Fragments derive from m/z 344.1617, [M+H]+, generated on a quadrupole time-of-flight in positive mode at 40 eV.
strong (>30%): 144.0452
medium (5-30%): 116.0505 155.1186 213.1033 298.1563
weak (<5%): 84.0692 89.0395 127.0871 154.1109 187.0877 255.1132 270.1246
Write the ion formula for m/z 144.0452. C9H6NO+
What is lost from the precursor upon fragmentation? CH2O2 (formic acid (or H2O + CO)) to 298.1563
State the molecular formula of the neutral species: C18H21N3O4
Rings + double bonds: 10
Substructure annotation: carboxylic acid; amide; tertiary amine; nitrile; benzene ring; piperazine
Write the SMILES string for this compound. N#CCc1cccc(C(=O)N2CCN(C3(C(=O)O)CCOC3)CC2)c1
